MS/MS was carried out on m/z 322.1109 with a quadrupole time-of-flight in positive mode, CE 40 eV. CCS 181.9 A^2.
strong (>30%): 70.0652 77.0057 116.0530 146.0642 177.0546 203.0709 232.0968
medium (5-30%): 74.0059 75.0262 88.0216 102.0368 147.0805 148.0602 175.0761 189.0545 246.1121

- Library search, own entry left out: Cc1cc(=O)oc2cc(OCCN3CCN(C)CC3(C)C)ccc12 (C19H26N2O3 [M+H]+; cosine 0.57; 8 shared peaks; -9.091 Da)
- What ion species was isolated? [M+H]+
- Candidate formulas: C14H13F2N5O2 (-0.3 ppm), C16H19NO4S (+0.4 ppm), C11H22F3NO2S2 (-2.4 ppm), C8H18ClF2N5O4 (+6.5 ppm); 49 CHNOPSFCl formulas within 10 ppm
- Based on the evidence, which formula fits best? C16H19NO4S
- Note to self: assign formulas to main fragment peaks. 246.1121 C14H16NO3+, 232.0968 C13H14NO3+, 203.0709 C12H11O3+, 177.0546 C10H9O3+, 146.0642 C6H12NOS+, 116.0530 C5H10NS+, 77.0057 C2H5OS+, 70.0652 C4H8N+
- In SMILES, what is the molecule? Cc1cc(=O)oc2cc(OCCN3CCS(=O)CC3)ccc12
